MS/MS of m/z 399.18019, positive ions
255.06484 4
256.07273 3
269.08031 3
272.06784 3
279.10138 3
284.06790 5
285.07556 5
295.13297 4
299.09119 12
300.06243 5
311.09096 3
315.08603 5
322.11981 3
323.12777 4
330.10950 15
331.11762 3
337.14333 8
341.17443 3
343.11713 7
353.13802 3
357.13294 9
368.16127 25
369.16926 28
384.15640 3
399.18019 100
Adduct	[M+H-H2O]+
Candidate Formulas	C23H28O7 (-0.1 ppm), C15H32N2O9S (+1.5 ppm), C17H29FN6OS2 (+1.6 ppm); 67 CHNOPSFCl formulas within 5 ppm
Formula	C23H28O7
Fragments	369.16926 C22H25O5+; 368.16127 C22H24O5+; 357.13294 C20H21O6+; 330.10950 C18H18O6+; 299.09119 C17H15O5+
Rdbe	10
Class	Tannins / Hydrolyzable tannins
Np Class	Shikimates and Phenylpropanoids > Lignans > Dibenzocyclooctadienes lignans
Name	Besigomsin
Smiles	COc1cc2c(c(OC)c1OC)-c1c(cc3c(c1OC)OCO3)CC(C)C(C)(O)C2
Main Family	Schisandraceae
Instrument	Orbitrap ID-X, MSn scans merged into one pseudo-MS2
Collision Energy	merged NCE 15/20/30/40/60
